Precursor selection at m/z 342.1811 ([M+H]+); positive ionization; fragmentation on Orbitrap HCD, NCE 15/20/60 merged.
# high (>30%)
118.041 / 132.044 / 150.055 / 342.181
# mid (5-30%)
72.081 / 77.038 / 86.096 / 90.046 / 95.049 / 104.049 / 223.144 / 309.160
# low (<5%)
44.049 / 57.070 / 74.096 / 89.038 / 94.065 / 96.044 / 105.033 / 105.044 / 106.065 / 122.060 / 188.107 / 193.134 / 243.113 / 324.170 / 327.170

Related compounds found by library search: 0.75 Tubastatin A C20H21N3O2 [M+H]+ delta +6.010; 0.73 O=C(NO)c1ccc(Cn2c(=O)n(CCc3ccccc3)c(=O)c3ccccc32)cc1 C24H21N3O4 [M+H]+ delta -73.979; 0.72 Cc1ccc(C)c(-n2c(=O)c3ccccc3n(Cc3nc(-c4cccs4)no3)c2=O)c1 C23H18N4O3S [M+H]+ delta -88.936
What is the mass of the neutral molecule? 341.1739
Formulas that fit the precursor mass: C19H23N3O3 (-0.3 ppm), C11H25ClFN7O2 (-1.2 ppm), C16H27ClF3NO (+1.5 ppm), C13H24N7O2P (+2.7 ppm), C13H29Cl2N5O (-3.2 ppm); 19 CHNOPSFCl formulas within 5 ppm
Formula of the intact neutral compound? C19H23N3O3
Which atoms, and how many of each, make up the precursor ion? C19H24N3O3+
Peak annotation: 223.144 C12H19N2O2+, 150.055 C8H8NO2+, 132.044 C8H6NO+, 104.049 C7H6N+, 95.049 C6H7O+, 90.046 C7H6+, 86.096 C5H12N+, 72.081 C4H10N+
What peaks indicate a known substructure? 77.038 = phenyl
Unsaturation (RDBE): 10
Which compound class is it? Benzene and substituted derivatives / N-phenylureas
functional_groups: amide, urea, benzene ring
What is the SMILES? CCCCN(Cc1ccc(C(=O)NO)cc1)C(=O)Nc1ccccc1
Chemical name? Nexturastat A
